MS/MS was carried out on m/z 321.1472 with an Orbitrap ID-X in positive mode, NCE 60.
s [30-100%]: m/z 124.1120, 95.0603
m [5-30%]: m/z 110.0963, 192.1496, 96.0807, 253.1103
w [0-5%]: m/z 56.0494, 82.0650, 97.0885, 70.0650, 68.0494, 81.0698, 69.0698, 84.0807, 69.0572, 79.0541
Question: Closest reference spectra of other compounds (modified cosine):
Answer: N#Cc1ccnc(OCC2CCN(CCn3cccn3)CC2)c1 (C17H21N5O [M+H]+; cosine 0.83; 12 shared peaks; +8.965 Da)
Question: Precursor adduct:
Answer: [M+H]+
Question: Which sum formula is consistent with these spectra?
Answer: C16H21ClN4O
Question: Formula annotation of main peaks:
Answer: 253.1103 C13H18ClN2O+; 192.1496 C11H18N3+; 124.1120 C8H14N+; 110.0963 C7H12N+; 96.0807 C6H10N+; 95.0603 C5H7N2+; 82.0650 C5H8N+; 56.0494 C3H6N+
Question: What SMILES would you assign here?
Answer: O(CC1CCN(CCn2cccn2)CC1)c1ccncc1Cl
